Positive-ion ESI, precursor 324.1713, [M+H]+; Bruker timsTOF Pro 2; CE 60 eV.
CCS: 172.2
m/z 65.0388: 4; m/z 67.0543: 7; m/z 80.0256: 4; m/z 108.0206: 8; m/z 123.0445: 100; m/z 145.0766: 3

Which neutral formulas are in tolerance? C19H21N3O2 (+2.0 ppm), C11H22F5N3O2 (+2.5 ppm), C18H26ClNO2 (-3.7 ppm), C17H20F3N3 (+9.6 ppm); 28 CHNOPSFCl formulas within 10 ppm. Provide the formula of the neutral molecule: C19H21N3O2. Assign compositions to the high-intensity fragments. 123.0445 C7H7O2+, 67.0543 C5H7+, 65.0388 C5H5+. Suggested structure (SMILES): CCc1ccc(C(=O)N2CCCN(c3ccccc3C#N)CC2)o1.
